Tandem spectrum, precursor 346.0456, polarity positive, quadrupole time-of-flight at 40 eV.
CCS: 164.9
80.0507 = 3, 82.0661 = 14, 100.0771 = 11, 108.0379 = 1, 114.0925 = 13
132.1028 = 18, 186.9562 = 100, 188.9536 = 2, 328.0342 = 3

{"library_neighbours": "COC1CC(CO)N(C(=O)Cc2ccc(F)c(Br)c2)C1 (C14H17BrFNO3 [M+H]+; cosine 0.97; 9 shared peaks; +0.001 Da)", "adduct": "[M+H]+", "neutral_mass": "345.0376", "formula": "C14H17BrFNO3", "fragments": "186.9562 C7H5BrF+, 132.1028 C6H14NO2+, 82.0661 C5H8N+", "smiles": "COC1CC(CO)N(C(=O)Cc2ccc(F)cc2Br)C1"}
